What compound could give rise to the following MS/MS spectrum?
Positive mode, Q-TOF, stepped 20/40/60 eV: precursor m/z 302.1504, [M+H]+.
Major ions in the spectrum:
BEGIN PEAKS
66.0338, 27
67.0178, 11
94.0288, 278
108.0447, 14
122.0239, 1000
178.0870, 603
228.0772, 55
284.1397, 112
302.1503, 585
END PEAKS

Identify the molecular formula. C16H19N3O3
Output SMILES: Cc1ccc(O)c(NC(=O)c2cccn(CC(C)C)c2=O)n1
Name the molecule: N-(3-hydroxy-6-methylpyridin-2-yl)-1-(2-methylpropyl)-2-oxo-1,2-dihydropyridine-3-carboxamide
